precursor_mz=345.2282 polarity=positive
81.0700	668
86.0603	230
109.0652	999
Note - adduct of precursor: [M+H]+. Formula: C19H28N4O2. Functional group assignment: amide, lactam, pyrazole. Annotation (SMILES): Cn1nc(C2CC2)cc1CNC(=O)C1CCCCC1N1CCCC1=O. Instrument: Orbitrap ID-X. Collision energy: 60% (normalized).
